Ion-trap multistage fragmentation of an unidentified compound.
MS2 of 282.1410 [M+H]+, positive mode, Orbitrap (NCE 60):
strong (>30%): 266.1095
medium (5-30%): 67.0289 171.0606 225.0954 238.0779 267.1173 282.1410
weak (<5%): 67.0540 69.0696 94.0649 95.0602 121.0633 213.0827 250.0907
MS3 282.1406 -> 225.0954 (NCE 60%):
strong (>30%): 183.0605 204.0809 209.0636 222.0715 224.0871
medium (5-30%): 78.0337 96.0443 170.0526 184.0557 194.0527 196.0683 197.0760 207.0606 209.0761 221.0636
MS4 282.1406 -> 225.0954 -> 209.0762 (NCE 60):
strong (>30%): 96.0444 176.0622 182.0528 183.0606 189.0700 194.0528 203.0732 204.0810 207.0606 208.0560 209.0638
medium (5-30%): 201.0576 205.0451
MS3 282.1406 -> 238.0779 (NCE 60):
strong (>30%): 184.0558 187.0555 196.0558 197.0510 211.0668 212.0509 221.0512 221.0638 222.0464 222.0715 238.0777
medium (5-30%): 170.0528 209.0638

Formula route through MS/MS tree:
C17H17FN3+ -(C3H8)-> C14H9FN3+
- Which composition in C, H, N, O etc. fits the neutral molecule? C17H16FN3
- Can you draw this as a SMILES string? CC(C)c1cc(-c2ccc(F)c3ccccc23)nc(N)n1
